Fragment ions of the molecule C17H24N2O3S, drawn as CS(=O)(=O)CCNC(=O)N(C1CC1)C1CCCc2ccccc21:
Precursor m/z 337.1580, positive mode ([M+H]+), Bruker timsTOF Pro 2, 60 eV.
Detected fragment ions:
Peak m/z | INTENSITY
:--- | :---
78.9853 | 26
91.0544 | 899
103.0547 | 29
107.0164 | 23
115.0546 | 84
116.0624 | 232
124.0435 | 41
128.0626 | 30
129.0703 | 175
131.0863 | 1000
